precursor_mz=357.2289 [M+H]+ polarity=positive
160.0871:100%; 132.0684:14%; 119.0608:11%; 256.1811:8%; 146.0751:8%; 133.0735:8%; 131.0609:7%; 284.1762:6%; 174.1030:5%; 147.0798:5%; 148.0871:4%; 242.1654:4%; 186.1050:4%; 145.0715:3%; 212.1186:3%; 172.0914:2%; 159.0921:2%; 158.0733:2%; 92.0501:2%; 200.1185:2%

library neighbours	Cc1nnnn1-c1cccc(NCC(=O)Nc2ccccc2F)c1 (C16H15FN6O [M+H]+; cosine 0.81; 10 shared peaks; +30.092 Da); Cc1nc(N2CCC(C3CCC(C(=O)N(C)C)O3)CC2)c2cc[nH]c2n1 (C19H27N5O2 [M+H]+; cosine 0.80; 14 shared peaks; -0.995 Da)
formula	C20H28N4O2
smiles	CN(C)C(=O)C1CCC(C2CCN(c3nc4ccccc4n3C)CC2)O1
instrument	Bruker timsTOF Pro 2
collision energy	60 eV
ccs	182.7
